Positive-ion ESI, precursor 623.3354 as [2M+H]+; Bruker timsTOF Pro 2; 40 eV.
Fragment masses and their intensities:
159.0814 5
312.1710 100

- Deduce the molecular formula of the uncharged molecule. C18H21N3O2
- Parent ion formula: C36H43N6O4+
- Fragment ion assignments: 312.1710 C18H22N3O2+, 159.0814 C11H11O+
- Anyone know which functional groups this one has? amide, benzene ring, furan, pyrazole
- Proposed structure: Cc1n[nH]c(C)c1CC(=O)NC(C)c1oc2ccccc2c1C
